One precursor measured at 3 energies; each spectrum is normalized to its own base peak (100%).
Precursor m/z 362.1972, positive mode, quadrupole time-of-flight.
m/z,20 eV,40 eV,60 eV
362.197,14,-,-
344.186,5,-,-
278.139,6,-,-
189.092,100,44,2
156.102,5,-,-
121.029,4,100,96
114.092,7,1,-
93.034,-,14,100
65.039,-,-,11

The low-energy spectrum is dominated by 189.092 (C12H13O2+), the high-energy spectrum by 93.034 (C6H5O+).
Adduct: [M+H]+
Fragments: 189.092 C12H13O2+; 121.029 C7H5O2+; 93.034 C6H5O+; 65.039 C5H5+
Formula: C20H27NO5
Smiles: O=C(O)CCN(C(=O)c1cccc(OC2CCCC2)c1)C1CCOCC1
